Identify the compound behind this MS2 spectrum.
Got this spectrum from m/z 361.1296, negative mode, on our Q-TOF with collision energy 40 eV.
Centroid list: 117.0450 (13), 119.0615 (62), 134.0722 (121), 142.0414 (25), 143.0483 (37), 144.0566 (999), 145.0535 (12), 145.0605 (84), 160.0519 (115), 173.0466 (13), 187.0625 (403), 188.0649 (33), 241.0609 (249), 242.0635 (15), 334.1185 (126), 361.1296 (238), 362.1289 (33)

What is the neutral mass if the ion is [M-H]-? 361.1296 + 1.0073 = 362.1369 Da.
Taking C18H17F3N4O from the 96 candidates at 10 ppm (+4.0 ppm error, RDBE 11).
Here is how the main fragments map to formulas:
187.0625 C9H7N4O-, loss of C9H9F3
160.0519 C8H6N3O-, loss of C10H10F3N
144.0566 C8H6N3-, loss of C10H10F3NO
134.0722 C7H8N3-, loss of C11H8F3NO
Fragments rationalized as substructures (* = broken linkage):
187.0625 *C(=O)Nc1ncnc2[nH]c(C)c(C)c12
144.0566 *c1ncnc2[nH]c(C)c(C)c12
Note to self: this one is Cc1[nH]c2ncnc(NC(=O)c3ccc(CCC(F)(F)F)cc3)c2c1C, C18H17F3N4O.
